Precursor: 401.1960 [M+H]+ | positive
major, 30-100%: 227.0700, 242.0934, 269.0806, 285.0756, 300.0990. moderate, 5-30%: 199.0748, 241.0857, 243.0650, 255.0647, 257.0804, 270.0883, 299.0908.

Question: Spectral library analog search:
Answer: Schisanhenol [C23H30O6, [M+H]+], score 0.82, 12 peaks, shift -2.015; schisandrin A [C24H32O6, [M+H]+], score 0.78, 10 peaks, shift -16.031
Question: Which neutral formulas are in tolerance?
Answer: C23H28O6 (+0.3 ppm), C9H25F5N10S (-4.3 ppm), C13H30Cl2N8O2 (+4.6 ppm); 50 CHNOPSFCl formulas within 5 ppm
Question: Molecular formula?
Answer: C23H28O6
Question: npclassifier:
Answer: Shikimates and Phenylpropanoids > Lignans > Dibenzocyclooctadienes lignans
Question: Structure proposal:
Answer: COc1cc2c(c(OC)c1OC)-c1c(cc3c(c1OC)OCO3)CC(C)C(C)C2
Question: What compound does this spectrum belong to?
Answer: Schisandrin B
Question: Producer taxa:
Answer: Schisandra chinensis, Schisandra sphenanthera, Schisandra rubriflora, Schisandra propinqua, among others
Question: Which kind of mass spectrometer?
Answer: Orbitrap ID-X
Question: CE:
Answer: 60% (normalized)
